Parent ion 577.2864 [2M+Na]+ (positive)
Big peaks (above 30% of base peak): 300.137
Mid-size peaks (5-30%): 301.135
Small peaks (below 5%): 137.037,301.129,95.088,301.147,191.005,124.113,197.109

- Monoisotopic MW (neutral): 277.1478
- What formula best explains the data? C16H20FNO2
- Fragment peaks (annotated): 300.137 C16H20FNNaO2+
- Structural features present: amide; alcohol; benzene ring; aryl fluoride
- Deduced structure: Cc1cc(F)ccc1C(=O)NC1C2CCC(C2)C1CO
- Instrument: Bruker timsTOF Pro 2
- Collision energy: 60 eV
- CCS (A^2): 241.9
